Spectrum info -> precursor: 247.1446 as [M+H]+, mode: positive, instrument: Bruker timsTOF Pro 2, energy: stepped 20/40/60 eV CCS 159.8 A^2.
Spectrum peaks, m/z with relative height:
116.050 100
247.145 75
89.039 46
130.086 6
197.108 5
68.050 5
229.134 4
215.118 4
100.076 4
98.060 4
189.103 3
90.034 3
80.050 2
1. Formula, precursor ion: C14H19N2O2+
2. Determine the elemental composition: C14H18N2O2
3. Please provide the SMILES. COC1CC(CO)N(Cc2ccc(C#N)cc2)C1
